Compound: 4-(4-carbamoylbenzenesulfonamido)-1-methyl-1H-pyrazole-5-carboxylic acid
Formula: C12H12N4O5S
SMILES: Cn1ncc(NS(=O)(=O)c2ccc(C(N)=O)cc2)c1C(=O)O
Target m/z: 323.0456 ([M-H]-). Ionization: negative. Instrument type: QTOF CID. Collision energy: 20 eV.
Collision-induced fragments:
**Big peaks, > 30 %** 236.050 [C10H10N3O2S-],279.056 [C11H11N4O3S-]
**Mid-size peaks, 5–30 %** 215.094,323.046 [C12H11N4O5S-]
